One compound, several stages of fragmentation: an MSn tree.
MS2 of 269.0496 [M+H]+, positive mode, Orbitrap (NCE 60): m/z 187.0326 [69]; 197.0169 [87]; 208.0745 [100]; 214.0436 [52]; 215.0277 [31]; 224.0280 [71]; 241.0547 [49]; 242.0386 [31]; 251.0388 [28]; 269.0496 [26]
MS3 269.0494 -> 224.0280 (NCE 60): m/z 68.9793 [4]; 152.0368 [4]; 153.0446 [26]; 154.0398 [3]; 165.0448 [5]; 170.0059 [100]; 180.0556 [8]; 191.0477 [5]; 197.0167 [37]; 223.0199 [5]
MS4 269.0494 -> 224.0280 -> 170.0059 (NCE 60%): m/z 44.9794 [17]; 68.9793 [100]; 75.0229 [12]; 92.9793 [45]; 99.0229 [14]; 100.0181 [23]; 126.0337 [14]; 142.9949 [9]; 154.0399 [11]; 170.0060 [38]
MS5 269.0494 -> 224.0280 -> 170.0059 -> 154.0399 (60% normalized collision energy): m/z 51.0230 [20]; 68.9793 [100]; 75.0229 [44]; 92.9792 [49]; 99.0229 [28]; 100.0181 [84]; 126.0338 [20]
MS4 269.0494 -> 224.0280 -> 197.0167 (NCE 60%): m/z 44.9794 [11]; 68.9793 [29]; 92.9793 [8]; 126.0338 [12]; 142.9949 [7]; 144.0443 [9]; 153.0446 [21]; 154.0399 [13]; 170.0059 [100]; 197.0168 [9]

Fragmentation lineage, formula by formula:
C13H9N4OS+ -(CH3NO)-> C12H6N3S+ -(C2H2N2)-> C10H4NS+
C13H9N4OS+ -(CH3NO)-> C12H6N3S+ -(CHN)-> C11H5N2S+
{"formula": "C13H8N4OS", "class": "Benzothiazoles", "smiles": "O=C1Nc2ccc3ncsc3c2C1=Cc1cnc[nH]1"}
